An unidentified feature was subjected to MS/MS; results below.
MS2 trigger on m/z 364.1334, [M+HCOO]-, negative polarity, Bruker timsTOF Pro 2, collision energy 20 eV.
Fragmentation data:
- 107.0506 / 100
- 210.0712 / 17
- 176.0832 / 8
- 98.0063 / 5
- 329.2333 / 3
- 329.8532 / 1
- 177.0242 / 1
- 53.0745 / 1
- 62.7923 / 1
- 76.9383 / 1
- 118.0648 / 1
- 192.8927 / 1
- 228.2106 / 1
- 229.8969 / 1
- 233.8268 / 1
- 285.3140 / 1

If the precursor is [M+HCOO]-, then M = 364.1334 - 44.9982 = 319.1352 Da.
Mass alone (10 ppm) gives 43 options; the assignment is C16H21N3O2S, error -0.8 ppm, RDBE 8.
Given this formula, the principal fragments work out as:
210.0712 C9H12N3OS-, loss of C8H10O3
107.0506 C7H7O-, loss of C10H15N3O3S
98.0063 C4H4NS-, loss of C13H18N2O4
Bond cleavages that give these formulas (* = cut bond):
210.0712 *CC(C)NC(=O)NCc1nc(C)cs1
107.0506 *Oc1ccc(C)cc1
98.0063 *c1nc(C)cs1
Confirmed: Cc1ccc(OCC(C)NC(=O)NCc2nc(C)cs2)cc1 (C16H21N3O2S).
